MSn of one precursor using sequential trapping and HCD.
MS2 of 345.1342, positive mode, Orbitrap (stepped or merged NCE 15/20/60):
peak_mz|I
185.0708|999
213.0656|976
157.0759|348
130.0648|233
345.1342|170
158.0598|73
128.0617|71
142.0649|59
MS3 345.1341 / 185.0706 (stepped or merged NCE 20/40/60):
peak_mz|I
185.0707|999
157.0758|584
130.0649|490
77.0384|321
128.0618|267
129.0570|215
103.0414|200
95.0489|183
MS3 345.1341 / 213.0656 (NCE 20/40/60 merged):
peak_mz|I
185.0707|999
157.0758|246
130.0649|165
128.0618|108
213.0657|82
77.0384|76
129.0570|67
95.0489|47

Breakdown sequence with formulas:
C20H17N4O2+, minus C9H8N2O gives C11H9N2O+
ADDUCT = [M+H]+
FORMULA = C20H16N4O2
SMILES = Cc1cccc(-c2noc(Cn3nc(-c4ccccc4)ccc3=O)n2)c1
